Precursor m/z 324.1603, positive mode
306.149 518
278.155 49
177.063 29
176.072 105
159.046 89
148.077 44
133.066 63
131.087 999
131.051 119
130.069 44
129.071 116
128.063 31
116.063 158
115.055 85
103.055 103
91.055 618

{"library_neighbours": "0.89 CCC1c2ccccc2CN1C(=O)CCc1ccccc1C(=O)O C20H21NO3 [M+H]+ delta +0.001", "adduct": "[M+H]+", "formula": "C20H21NO3", "precursor_ion": "C20H22NO3+", "fragments": "306.149 C20H20NO2+; 176.072 C10H10NO2+; 131.087 C10H11+; 131.051 C9H7O+; 129.071 C10H9+; 116.063 C9H8+; 103.055 C8H7+; 91.055 C7H7+", "rdbe": "11", "groups": "carboxylic acid; amide; benzene ring", "smiles": "c1(C2CC(NC(=O)CCc3ccccc3C(=O)O)C2)ccccc1", "instrument": "Bruker timsTOF Pro 2", "collision_energy": "20/40/60 eV combined", "ccs": "184.6"}
